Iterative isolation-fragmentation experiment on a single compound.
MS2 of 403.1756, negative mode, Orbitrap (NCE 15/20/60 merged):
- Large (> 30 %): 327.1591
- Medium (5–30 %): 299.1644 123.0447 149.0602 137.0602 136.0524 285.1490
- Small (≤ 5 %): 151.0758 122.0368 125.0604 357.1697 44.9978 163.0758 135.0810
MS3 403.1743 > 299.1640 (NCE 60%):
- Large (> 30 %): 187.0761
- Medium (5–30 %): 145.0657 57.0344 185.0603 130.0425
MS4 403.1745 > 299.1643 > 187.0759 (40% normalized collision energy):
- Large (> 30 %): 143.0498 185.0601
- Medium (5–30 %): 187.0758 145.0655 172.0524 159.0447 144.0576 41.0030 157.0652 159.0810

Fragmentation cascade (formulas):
C22H27O7- -(C3H4O4)-> C19H23O3- -(C7H12O)-> C12H11O2-
1. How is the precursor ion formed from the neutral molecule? [M+HCOO]-
2. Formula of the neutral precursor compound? C21H26O5
3. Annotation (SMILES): CC12C=CC(=O)C=C1CCC1C2C(=O)CC2(C)C1CCC2(O)C(=O)CO
4. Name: prednisone
